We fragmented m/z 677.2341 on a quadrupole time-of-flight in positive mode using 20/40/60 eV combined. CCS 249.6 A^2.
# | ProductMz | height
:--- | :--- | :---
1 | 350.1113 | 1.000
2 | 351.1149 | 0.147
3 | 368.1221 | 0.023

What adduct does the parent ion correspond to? [2M+Na]+
Molecular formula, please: C17H17N3O4
State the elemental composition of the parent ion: C34H34N6NaO8+
Top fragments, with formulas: 350.1113 C17H17N3NaO4+
